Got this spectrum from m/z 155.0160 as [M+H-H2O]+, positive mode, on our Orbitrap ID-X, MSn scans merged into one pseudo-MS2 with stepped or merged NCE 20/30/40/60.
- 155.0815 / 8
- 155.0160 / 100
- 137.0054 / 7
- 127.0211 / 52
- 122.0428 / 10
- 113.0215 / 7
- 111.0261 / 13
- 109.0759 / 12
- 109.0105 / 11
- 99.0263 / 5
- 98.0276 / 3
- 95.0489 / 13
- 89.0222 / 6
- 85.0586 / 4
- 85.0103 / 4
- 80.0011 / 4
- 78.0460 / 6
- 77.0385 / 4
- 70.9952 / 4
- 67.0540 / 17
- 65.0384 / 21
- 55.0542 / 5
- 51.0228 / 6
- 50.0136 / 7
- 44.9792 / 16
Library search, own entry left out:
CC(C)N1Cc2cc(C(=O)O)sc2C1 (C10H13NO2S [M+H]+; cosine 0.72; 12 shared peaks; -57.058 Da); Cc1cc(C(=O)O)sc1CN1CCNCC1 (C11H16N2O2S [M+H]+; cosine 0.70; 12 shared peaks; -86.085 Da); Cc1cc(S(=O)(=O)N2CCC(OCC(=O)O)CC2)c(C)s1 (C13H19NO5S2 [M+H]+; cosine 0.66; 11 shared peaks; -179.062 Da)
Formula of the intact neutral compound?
C7H8O3S
Write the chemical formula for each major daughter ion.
127.0211 C6H7OS+; 111.0261 C6H7S+; 109.0105 C6H5S+
Assign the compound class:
Organoheterocyclic compounds > Thiophenes > Thiophene carboxylic acids and derivatives
Resolved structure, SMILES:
COCc1ccc(C(=O)O)s1
